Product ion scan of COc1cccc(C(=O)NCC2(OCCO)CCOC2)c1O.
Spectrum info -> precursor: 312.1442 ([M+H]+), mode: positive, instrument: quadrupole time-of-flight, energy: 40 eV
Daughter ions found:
82.064; 4 "C5H8N+"
83.049; 28 "C5H7O+"
93.034; 5 "C6H5O+"
95.050; 2 "C6H7O+"
100.076; 3 "C5H10NO+"
108.021; 5 "C6H4O2+"
136.017; 7
151.040; 100 "C8H7O3+"
Collision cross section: 170.4
